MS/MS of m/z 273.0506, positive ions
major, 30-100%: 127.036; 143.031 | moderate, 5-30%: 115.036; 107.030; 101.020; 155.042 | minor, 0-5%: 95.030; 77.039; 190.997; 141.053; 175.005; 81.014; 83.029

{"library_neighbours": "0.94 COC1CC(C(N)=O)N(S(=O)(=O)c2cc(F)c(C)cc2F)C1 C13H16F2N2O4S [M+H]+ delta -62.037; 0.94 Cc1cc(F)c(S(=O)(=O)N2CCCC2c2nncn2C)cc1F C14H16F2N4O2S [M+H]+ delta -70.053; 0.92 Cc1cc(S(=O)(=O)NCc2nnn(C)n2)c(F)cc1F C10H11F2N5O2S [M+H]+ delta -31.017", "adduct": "[M+H]+", "neutral_mass": "272.0431", "formula": "C11H10F2N2O2S", "fragments": "127.036 C7H5F2+; 115.036 C6H5F2+; 95.030 C6H4F+; 77.039 C6H5+", "rdbe": "7", "smiles": "C1(C#N)(NS(=O)(=O)c2cc(C)c(F)cc2F)CC1", "name": "N-(1-cyanocyclopropyl)-2,4-difluoro-5-methylbenzene-1-sulfonamide", "instrument": "Bruker timsTOF Pro 2", "collision_energy": "40 eV", "ccs": "170.9"}
